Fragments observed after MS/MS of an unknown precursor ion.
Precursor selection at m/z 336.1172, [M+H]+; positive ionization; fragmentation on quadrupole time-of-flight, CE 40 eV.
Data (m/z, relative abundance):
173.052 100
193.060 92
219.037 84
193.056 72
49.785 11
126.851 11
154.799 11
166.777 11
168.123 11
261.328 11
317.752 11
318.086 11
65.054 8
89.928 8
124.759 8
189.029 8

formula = C13H16F3N3O4
smiles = C1CC(CO)(NC(=O)Nc2cccn(CC(F)(F)F)c2=O)CO1
